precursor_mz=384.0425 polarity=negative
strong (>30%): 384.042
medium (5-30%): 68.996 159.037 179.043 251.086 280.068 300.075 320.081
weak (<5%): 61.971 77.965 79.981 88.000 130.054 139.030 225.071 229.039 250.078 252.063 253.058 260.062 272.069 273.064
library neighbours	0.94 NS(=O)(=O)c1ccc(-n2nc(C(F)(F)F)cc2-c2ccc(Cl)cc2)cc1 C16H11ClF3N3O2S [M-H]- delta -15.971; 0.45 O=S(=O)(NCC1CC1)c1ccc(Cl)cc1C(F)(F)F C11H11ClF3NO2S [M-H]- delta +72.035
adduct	[M-H]-
formula	C16H11F4N3O2S
precursor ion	C16H10F4N3O2S-
class	Azoles / Pyrazoles
name	Mavacoxib
smiles	NS(=O)(=O)c1ccc(-n2nc(C(F)(F)F)cc2-c2ccc(F)cc2)cc1
instrument	Orbitrap ID-X, MSn scans merged into one pseudo-MS2
collision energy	NCE 20/40/45/60 merged
